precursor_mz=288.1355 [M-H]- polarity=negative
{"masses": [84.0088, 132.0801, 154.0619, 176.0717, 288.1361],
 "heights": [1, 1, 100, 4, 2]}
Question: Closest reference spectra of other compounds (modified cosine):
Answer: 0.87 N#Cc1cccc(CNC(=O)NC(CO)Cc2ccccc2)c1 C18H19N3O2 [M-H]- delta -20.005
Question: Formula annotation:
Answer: C15H19N3O3
Question: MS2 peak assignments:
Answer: 176.0717 C10H10NO2-, 154.0619 C6H8N3O2-
Question: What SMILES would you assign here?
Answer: C(NC(=O)NC(CO)Cc1ccccc1)c1cc(C)no1
Question: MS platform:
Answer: Bruker timsTOF Pro 2
Question: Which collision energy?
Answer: 20 eV
Question: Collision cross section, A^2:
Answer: 172.0
